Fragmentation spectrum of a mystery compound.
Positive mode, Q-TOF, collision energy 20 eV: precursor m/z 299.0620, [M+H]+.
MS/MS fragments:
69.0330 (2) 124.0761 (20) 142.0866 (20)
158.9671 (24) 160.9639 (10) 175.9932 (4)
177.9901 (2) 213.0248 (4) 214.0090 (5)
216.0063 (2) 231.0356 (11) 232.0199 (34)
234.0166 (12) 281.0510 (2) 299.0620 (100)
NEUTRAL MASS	298.0543
FRAGMENTS	231.0356 C9H12ClN2OS+, 158.9671 C6H4ClOS+, 124.0761 C7H10NO+
FORMULA	C13H15ClN2O2S
SMILES	C(=O)(NC1CN(C(=O)c2scc(C)c2Cl)C1)C1CC1
